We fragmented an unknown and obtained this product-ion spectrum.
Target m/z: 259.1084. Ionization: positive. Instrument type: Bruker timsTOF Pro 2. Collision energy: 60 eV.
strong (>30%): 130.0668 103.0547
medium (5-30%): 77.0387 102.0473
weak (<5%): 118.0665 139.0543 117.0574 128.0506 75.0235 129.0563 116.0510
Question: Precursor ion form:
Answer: [M+H]+
Question: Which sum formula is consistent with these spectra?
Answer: C14H14N2O3
Question: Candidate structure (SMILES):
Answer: c1ccc2c(CC(=O)N3CC(C(=O)O)C3)c[nH]c2c1
